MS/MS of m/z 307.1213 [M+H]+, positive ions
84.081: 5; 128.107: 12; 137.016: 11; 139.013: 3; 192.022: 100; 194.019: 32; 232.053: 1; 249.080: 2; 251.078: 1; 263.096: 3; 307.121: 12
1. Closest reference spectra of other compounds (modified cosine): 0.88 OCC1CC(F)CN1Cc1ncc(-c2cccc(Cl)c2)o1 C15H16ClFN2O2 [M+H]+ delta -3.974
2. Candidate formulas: C16H19ClN2O2 (+1.7 ppm), C14H18N4O2S (-3.3 ppm), C8H17F3N4O5 (-3.5 ppm), C10H21ClF2N2O4 (-5.8 ppm); 45 CHNOPSFCl formulas within 10 ppm
3. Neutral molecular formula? C16H19ClN2O2
4. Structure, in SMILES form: OCCCN(Cc1ncc(-c2ccc(Cl)cc2)o1)C1CC1
5. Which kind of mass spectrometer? Bruker timsTOF Pro 2
6. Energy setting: 20 eV
7. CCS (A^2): 175.2
